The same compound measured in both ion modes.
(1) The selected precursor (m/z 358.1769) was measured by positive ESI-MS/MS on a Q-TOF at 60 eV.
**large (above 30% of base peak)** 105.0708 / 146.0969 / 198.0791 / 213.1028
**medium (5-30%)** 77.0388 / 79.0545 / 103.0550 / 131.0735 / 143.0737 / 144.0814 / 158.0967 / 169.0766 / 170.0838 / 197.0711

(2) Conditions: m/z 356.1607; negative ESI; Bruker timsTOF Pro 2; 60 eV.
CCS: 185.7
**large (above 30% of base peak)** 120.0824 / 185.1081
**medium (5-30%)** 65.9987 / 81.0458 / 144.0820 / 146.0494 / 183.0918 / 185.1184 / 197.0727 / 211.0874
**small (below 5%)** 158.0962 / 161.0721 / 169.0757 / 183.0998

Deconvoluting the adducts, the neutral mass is 357.1696 from 358.1769 as [M+H]+, 357.1680 from 356.1607 as [M-H]-.
Formula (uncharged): C19H23N3O4. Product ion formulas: from the [M-H]- precursor, 211.0874 C13H11N2O-; 197.0727 C12H9N2O-; 185.1081 C12H13N2-; 183.0918 C12H11N2-; 81.0458 C4H5N2-. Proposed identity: 2-{4-[1-(2,5-dimethylphenyl)-5-methyl-1H-pyrazole-4-carbonyl]morpholin-2-yl}acetic acid. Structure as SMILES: Cc1ccc(C)c(-n2ncc(C(=O)N3CCOC(CC(=O)O)C3)c2C)c1.
